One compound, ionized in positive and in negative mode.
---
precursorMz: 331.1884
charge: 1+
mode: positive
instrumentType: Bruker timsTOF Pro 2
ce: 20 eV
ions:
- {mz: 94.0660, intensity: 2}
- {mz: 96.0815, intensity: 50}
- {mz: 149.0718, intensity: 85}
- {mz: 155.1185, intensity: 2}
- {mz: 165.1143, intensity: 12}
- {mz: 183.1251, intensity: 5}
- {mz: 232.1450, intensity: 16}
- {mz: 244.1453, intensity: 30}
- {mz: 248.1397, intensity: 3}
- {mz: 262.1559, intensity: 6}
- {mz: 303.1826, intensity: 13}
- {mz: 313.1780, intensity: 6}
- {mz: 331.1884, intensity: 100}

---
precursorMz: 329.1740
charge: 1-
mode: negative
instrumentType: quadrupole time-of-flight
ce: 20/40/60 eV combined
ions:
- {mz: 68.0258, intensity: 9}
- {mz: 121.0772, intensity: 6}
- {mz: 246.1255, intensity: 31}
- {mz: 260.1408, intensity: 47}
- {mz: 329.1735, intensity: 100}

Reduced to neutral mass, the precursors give 330.1811 from 331.1884 as [M+H]+; 330.1813 from 329.1740 as [M-H]-.
Empirical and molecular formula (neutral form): C16H22N6O2
Q: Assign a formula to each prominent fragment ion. from the [M-H]- precursor, 260.1408 C14H18N3O2-; 246.1255 C13H16N3O2-; 121.0772 C7H9N2-; 68.0258 C2H2N3-
Write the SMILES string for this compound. C1N(C(=O)c2[nH]nc3c2CCCC3)CCCC1(O)Cn1ccnn1
